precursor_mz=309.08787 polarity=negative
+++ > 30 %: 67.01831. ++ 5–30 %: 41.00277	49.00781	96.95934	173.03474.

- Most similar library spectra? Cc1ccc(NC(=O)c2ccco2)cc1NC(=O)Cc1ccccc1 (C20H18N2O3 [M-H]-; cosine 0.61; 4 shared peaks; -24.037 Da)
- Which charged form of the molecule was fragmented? [M-H]-
- Which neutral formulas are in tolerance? C15H16F2N2OS (0.0 ppm), C17H14N2O4 (-0.7 ppm), C12H15ClN6O2 (+2.1 ppm), C12H14F4N2O3 (+3.5 ppm), C17H17ClF2O (+5.0 ppm); 31 CHNOPSFCl formulas within 5 ppm
- Formula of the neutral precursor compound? C17H14N2O4
- Formula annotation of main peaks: 67.01831 C4H3O-; 49.00781 C4H-
- Tentative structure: Cc1ccc(NC(=O)c2ccco2)cc1NC(=O)c1ccco1
- Compound: N-[5-(2-furoylamino)-2-methylphenyl]-2-furamide
- Which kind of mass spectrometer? Orbitrap ID-X
- Energy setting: NCE 60%
